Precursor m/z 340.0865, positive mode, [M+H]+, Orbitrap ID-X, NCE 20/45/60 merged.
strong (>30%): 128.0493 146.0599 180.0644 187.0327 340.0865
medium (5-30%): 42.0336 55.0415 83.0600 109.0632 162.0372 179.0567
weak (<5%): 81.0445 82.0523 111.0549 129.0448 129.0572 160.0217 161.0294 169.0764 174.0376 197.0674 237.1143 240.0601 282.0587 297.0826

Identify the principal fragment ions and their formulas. 180.0644 C7H8N4O2+, 179.0567 C7H7N4O2+, 162.0372 C9H8NS+, 129.0572 C9H7N+, 128.0493 C9H6N+. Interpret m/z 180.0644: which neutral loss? C9H6NS. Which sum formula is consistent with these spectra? C16H13N5O2S. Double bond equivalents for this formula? 13. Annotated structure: Cn1c(Sc2ccc3ccccc3n2)nc2c1c(=O)[nH]c(=O)n2C.
